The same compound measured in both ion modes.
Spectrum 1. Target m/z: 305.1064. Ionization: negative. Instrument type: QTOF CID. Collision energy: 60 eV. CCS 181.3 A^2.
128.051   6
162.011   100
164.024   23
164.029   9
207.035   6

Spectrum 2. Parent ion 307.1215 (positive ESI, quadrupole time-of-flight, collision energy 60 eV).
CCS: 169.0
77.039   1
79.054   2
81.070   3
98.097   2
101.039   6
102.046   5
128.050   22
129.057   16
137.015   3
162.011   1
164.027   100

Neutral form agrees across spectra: 306.1137 from 305.1064 as [M-H]-; 306.1142 from 307.1215 as [M+H]+.
1. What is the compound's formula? C16H19ClN2O2
2. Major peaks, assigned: from the [M-H]- precursor, 164.029 C9H7ClN-, 162.011 C9H5ClN-, 128.051 C9H6N-
3. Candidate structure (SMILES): O=C(Cc1c[nH]c2ccc(Cl)cc12)NC1(CO)CCCC1
